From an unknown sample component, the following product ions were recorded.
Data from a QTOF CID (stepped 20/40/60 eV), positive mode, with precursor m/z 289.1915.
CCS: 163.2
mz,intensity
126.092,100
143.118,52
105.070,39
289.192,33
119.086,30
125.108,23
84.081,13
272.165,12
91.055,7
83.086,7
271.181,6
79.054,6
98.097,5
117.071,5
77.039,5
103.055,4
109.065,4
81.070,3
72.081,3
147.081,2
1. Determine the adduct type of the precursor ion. [M+H]+
2. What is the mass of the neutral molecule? 288.1838
3. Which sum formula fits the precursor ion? C17H25N2O2+
4. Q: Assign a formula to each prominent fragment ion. 272.165 C17H22NO2+; 143.118 C7H15N2O+; 126.092 C7H12NO+; 125.108 C7H13N2+; 119.086 C9H11+; 105.070 C8H9+; 91.055 C7H7+; 84.081 C5H10N+
5. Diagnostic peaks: 91.055 = benzyl/tropylium; 84.081 = tetrahydropyridinium (piperidine type)
6. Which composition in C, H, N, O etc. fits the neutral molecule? C17H24N2O2
7. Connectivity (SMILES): Cc1ccccc1CCC(=O)NC1CCC(=O)NC1(C)C
